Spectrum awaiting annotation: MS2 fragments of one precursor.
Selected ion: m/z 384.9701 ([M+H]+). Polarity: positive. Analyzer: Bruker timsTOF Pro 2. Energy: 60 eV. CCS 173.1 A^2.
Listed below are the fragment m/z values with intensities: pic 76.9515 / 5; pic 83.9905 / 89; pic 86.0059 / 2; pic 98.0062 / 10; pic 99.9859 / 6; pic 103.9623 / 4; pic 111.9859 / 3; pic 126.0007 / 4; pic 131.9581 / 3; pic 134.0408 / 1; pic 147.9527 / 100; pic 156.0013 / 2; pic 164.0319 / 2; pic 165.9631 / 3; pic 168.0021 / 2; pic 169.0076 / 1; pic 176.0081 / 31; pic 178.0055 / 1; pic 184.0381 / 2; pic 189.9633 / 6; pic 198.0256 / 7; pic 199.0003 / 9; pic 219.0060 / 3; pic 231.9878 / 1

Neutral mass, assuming [M+H]+: 384.9701 - 1.0073 = 383.9628 Da.
Elemental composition C12H8ClF3N2O3S2 (+2.9 ppm, RDBE 8), picked from 172 formulas within 10 ppm.
Annotated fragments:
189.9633 C5H4NO3S2+, loss of C7H5ClF3N
147.9527 C3H2NO2S2+, loss of C9H7ClF3NO
103.9623 C2H2NS2+, loss of C10H7ClF3NO3
83.9905 C3H2NS+, loss of C9H7ClF3NO3S
Fragment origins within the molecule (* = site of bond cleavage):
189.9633 *C(=O)CS(=O)(=O)c1nccs1
147.9527 *S(=O)(=O)c1nccs1
83.9905 *c1nccs1
Identified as N-[2-chloro-6-(trifluoromethyl)phenyl]-2-(1,3-thiazole-2-sulfonyl)acetamide (C12H8ClF3N2O3S2); SMILES: O=C(CS(=O)(=O)c1nccs1)Nc1c(Cl)cccc1C(F)(F)F
